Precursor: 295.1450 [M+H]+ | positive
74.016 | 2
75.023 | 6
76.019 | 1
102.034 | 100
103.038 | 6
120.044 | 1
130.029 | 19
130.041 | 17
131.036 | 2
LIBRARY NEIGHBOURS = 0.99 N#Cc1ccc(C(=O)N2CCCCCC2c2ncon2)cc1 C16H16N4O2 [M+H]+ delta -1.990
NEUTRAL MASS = 294.1368
FORMULA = C18H18N2O2
FRAGMENTS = 130.041 C9H6O+, 130.029 C8H4NO+, 102.034 C7H4N+
GROUPS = amide, phenol, nitrile, benzene ring
SMILES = CC(C)(C)c1ccc(O)c(NC(=O)c2ccc(C#N)cc2)c1
INSTRUMENT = Bruker timsTOF Pro 2
COLLISION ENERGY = 60 eV
CCS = 180.1
